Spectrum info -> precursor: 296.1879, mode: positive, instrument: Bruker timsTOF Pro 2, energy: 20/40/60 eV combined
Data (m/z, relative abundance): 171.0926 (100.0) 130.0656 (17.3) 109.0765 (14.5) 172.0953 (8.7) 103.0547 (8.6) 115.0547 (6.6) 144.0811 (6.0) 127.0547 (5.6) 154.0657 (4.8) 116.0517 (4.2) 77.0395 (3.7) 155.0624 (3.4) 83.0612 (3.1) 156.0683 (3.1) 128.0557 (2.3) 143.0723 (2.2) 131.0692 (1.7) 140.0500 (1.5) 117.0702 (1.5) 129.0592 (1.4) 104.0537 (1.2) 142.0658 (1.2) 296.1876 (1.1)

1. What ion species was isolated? [M+H]+
2. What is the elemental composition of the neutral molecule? C17H21N5
3. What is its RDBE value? 10
4. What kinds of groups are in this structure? secondary amine; benzene ring; imidazole; pyrazole
5. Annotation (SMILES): CC(NCc1cn(C)nc1-c1ccccc1)c1nccn1C
